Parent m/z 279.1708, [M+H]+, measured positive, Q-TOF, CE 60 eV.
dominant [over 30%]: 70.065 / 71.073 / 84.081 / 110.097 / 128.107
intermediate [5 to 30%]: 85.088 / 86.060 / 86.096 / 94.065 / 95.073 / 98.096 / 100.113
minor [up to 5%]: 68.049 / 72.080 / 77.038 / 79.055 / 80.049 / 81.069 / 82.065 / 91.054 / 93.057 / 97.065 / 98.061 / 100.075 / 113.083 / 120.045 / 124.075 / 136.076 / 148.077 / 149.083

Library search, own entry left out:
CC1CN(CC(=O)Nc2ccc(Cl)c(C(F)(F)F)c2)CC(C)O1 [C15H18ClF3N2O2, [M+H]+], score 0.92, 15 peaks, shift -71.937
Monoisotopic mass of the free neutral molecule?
278.1630
Which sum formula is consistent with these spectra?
C15H22N2O3
What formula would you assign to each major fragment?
128.107 C7H14NO+; 110.097 C7H12N+; 84.081 C5H10N+; 71.073 C4H9N+; 70.065 C4H8N+
What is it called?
2-(2,6-dimethylmorpholin-4-yl)-N-(3-methoxyphenyl)acetamide
Which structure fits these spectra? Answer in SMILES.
O(C)c1cccc(NC(=O)CN2CC(C)OC(C)C2)c1
